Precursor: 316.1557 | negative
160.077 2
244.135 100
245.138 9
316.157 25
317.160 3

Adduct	[M-H]-
Formula	C18H23NO4
Fragments	244.135 C15H18NO2-
Smiles	O=C(O)CCN(CC1CCCO1)C(=O)c1ccc2c(c1)CCC2
Instrument	Bruker timsTOF Pro 2
Collision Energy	20 eV
Ccs	184.7
